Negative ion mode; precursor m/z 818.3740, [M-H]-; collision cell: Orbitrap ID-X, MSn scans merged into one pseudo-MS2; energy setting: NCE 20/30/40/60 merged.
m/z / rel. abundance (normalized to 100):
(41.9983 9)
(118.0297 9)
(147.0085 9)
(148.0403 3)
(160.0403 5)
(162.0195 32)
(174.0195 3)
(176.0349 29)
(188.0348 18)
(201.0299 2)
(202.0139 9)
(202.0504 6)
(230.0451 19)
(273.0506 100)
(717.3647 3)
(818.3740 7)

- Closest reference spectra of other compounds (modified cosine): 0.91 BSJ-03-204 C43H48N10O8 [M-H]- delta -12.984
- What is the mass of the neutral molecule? 819.3816
- Composition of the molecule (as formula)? C42H49N11O7
- State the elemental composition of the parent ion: C42H48N11O7-
- Note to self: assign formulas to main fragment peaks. 273.0506 C13H9N2O5-, 176.0349 C9H6NO3-, 162.0195 C8H4NO3-
- Class-specific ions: 41.9983 = cyanate
- Name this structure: BSJ-04-132
- Translate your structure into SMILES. CN(C)C(=O)c1cc2cnc(Nc3ccc(N4CCN(CCCCNC(=O)COc5cccc6c5C(=O)N(C5CCC(=O)NC5=O)C6=O)CC4)cn3)nc2n1C1CCCC1
